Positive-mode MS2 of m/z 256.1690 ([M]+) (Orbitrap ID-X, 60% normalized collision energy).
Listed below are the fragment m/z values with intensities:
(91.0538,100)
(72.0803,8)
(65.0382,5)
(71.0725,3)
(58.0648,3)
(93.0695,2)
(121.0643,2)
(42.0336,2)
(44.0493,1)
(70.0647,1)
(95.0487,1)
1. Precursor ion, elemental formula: C17H22NO+
2. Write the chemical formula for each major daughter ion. 91.0538 C7H7+, 72.0803 C4H10N+, 65.0382 C5H5+
3. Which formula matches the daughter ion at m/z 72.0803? C4H10N+
4. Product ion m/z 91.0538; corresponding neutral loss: C10H15NO
5. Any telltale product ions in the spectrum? 91.0538 = benzyl/tropylium, 58.0648 = dimethyliminium
6. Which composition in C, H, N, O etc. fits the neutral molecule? C17H22NO+
7. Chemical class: Phenylmethylamines
8. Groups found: quaternary ammonium, benzene ring
9. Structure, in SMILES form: c1ccccc1OCC[N+](C)(C)Cc1ccccc1
10. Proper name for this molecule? Bephenium
